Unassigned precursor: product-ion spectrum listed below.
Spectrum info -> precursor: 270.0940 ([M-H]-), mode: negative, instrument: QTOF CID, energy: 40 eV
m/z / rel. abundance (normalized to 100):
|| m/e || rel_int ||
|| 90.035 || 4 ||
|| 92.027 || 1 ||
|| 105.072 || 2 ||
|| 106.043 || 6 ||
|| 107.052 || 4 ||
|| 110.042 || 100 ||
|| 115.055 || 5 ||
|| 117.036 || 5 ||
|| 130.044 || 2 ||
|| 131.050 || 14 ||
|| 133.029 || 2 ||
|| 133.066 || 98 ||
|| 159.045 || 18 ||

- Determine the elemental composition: C16H14FNO2
- Please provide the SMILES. O=C(Nc1ccc(F)cc1)C1CCOc2ccccc21
